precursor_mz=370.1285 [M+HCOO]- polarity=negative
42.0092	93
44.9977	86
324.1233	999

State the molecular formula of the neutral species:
C14H20ClN5O2
Product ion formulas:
324.1233 C14H19ClN5O2-
Which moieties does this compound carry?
methoxy, benzene ring, aryl chloride
SMILES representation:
CCCCn1nnnc1NCc1cc(Cl)c(OC)c(OC)c1
Instrument:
Orbitrap ID-X
Collision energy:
NCE 15%
